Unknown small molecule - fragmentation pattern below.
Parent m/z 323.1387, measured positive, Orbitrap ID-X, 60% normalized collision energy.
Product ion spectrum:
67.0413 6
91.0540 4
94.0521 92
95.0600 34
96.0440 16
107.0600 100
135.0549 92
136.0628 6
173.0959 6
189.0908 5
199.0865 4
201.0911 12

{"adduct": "[M+H]+", "formula": "C19H18N2O3", "smiles": "O=C(COc1ccc2oc3c(c2c1)CCCC3)Nc1ccccn1"}
